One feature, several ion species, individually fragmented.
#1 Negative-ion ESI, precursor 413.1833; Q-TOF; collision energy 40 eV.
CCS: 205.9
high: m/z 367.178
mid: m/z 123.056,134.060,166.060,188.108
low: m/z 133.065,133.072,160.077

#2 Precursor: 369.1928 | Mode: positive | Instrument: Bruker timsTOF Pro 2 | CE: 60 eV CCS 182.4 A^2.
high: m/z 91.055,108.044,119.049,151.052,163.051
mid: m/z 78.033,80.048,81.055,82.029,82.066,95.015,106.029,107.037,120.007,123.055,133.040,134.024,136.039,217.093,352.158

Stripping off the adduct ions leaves 368.1851 from 413.1833 as [M+HCOO]-, 368.1855 from 369.1928 as [M+H]+.
{"formula": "C20H24N4O3", "fragments": "from the [M+HCOO]- precursor, 367.178 C20H23N4O3-; 188.108 C12H14NO-; 134.060 C8H8NO-; 133.065 C9H9O-; 123.056 C6H7N2O-", "smiles": "Cc1ccc(C(=O)NC2CCN(C(=O)c3cc(C(N)=O)cn3C)CC2)cc1"}
